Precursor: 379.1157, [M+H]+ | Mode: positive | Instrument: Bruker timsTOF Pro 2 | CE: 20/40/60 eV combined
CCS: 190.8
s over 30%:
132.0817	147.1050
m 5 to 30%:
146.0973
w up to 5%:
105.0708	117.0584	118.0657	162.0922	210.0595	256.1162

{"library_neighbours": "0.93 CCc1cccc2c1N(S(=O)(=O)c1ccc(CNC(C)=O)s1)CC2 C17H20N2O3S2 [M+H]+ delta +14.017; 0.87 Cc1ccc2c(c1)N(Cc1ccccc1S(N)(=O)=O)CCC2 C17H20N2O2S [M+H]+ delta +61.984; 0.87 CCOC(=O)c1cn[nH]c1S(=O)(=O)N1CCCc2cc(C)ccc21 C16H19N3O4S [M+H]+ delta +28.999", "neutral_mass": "378.1072", "formula": "C18H22N2O3S2", "fragments": "147.1050 C10H13N+; 146.0973 C10H12N+; 132.0817 C9H10N+; 118.0657 C8H8N+", "groups": "amide, aniline nitrogen, sulfonamide, benzene ring, thiophene", "name": "N-(2-{5-[(7-ethyl-2,3-dihydro-1H-indol-1-yl)sulfonyl]thiophen-2-yl}ethyl)acetamide", "smiles": "CCc1cccc2c1N(S(=O)(=O)c1ccc(CCNC(C)=O)s1)CC2"}
